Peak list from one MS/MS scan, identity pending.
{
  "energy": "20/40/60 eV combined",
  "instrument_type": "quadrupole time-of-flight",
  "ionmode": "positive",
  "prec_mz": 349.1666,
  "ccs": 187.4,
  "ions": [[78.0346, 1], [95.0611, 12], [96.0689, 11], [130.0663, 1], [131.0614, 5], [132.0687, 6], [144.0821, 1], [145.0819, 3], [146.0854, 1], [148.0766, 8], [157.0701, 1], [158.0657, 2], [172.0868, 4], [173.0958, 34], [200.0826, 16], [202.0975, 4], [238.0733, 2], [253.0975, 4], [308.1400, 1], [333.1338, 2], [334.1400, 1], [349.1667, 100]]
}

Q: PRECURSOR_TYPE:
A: [M+H]+
Q: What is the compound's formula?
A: C20H20N4O2
Q: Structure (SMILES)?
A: c12cc(N(C)C(=O)c3ccc(-n4nc(C)cc4C)nc3)ccc1OCC2
Q: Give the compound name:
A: N-(2,3-dihydro-1-benzofuran-5-yl)-6-(3,5-dimethyl-1H-pyrazol-1-yl)-N-methylpyridine-3-carboxamide
